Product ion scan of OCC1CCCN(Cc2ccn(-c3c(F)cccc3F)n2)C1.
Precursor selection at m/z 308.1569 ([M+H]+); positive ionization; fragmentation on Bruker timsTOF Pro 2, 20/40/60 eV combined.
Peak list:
113.020 = 2
120.025 = 5
140.031 = 18
148.031 = 3
153.039 = 19
164.034 = 2
166.047 = 7
173.052 = 4
193.058 = 93
308.158 = 100
Ion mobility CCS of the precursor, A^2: 169.5
